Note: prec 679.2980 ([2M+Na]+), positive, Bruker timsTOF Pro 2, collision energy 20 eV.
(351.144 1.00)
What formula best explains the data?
C17H20N4O3
Major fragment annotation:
351.144 C17H20N4NaO3+
